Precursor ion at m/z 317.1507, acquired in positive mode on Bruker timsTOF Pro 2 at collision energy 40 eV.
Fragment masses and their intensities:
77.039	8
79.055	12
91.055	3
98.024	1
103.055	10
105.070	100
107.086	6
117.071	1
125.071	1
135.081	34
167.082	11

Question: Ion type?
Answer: [M+H]+
Question: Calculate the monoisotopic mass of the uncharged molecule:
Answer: 316.1423
Question: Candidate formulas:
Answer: C17H20N2O4 (+3.5 ppm), C13H26ClFO5 (-5.9 ppm), C12H20F4N2O3 (+7.6 ppm), C10H25FN4O2S2 (+9.9 ppm); 46 CHNOPSFCl formulas within 10 ppm
Question: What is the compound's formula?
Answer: C17H20N2O4
Question: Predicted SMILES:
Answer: Cc1ccc(C)c(OCC(=O)N(C2CC2)C2CC(=O)NC2=O)c1
